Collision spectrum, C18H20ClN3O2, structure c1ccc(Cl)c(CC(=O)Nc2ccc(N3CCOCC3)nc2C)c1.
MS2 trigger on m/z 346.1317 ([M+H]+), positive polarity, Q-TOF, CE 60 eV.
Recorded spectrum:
intense, over 30%: 150.1033, 148.0877, 125.0159, 107.0613. moderate, 5 to 30%: 300.0907, 192.1140, 147.0835, 136.0878, 135.0808, 134.0744, 133.0769, 80.0499.
CCS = 186.6
